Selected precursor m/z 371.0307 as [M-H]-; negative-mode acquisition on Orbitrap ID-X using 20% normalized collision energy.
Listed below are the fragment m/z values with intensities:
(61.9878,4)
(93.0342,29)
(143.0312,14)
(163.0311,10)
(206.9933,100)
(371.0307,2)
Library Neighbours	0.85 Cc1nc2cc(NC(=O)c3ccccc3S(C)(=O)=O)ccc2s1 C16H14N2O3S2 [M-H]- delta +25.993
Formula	C15H11F3N2O4S
Rdbe	10
Smiles	O=C1CN(S(=O)(=O)c2ccccc2OC(F)F)c2cccc(F)c2N1
